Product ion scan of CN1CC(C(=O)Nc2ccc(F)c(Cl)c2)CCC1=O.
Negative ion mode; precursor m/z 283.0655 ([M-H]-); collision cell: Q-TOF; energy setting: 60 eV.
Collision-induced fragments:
- 30-100%: 84.046 [C4H6NO-]
- 5-30%: 162.035	144.004 [C6H4ClFN-]	124.040 [C6H6NO2-]	108.027 [C6H3FN-]	82.029 [C4H4NO-]	72.046 [C3H6NO-]
- 0-5%: 199.017	198.013 [C9H6ClFNO-]	142.032	142.028 [C9H4NO-]	125.040	107.048	89.002	81.035 [C5H5O-]
